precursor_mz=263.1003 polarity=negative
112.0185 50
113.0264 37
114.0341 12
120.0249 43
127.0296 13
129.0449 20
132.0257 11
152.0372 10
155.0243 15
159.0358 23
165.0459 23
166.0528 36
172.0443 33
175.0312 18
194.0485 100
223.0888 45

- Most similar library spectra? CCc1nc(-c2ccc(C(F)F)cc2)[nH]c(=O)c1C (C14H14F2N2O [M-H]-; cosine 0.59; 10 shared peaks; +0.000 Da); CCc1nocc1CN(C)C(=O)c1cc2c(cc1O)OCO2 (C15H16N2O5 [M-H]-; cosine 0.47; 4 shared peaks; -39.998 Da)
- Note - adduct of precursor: [M-H]-
- Monoisotopic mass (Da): 264.1074
- Molecular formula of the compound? C14H14F2N2O
- Fragment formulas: 223.0888 C14H11N2O-; 194.0485 C12H6N2O-; 166.0528 C11H6N2-
- What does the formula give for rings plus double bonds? 8
- In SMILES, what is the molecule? c1(-c2ccc(C(F)F)cc2)nc(CCC)cc(=O)[nH]1
- Which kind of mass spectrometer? Bruker timsTOF Pro 2
- Energy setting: 60 eV
- Collision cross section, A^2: 163.3
